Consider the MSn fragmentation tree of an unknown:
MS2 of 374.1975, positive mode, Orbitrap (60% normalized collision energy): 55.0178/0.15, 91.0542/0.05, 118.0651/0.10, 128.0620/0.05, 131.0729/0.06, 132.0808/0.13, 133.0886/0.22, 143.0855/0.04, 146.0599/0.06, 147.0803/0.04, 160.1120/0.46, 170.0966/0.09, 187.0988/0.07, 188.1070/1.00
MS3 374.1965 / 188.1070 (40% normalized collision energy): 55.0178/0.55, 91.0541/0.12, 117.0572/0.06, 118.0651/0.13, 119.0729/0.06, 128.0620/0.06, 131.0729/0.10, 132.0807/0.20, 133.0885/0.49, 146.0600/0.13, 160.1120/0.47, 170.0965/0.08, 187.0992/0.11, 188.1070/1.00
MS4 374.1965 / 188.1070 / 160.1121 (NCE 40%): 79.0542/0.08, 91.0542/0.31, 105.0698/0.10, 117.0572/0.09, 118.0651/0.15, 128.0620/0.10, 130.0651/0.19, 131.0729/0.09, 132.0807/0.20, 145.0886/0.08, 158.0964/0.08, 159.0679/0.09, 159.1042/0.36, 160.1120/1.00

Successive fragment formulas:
C22H24N5O+, minus C10H10N4 gives C12H14NO+, minus CO gives C11H14N+
The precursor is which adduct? [M+H]+
Chemical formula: C22H23N5O
In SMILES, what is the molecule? Cc1nc(NCc2cccc(N3CCCCC3=O)c2)cc(-c2ccccn2)n1
